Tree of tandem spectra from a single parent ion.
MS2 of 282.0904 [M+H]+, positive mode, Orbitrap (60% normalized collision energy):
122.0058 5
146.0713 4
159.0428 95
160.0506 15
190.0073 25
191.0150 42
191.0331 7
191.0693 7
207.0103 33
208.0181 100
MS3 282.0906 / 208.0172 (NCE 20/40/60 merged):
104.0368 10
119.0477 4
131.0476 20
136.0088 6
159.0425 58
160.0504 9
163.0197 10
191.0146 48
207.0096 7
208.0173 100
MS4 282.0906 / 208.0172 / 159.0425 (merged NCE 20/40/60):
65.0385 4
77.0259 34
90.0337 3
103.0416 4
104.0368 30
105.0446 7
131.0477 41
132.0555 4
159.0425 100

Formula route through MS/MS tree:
C12H16N3O3S+, minus C4H10O gives C8H6N3O2S+, minus HOS gives C8H5N3O+
FORMULA	C12H15N3O3S
NAME	Ricobendazole
SMILES	CCC[S+]([O-])c1ccc2nc(NC(=O)OC)[nH]c2c1
